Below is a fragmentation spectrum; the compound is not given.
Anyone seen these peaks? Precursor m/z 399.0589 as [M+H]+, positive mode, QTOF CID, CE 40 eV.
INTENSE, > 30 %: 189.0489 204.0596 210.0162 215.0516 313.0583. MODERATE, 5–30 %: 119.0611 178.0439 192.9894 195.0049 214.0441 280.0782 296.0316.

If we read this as [M+H]+, the neutral should be 399.0589 - 1.0073 = 398.0516 Da.
251 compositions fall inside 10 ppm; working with C18H14N4O3S2 (+2.2 ppm; RDBE 14).
Consistent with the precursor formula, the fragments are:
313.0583 C15H13N4S2+, loss of C3H2O3
189.0489 C10H9N2S+, loss of C8H6N2O3S
Fragments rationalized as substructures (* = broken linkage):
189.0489 *Cc1csc(N(*)c2ccccc2)n1
Structure: CC(=O)N(c1ccccc1)c1nc(Cn2nc(-c3cccs3)oc2=O)cs1 (C18H14N4O3S2).
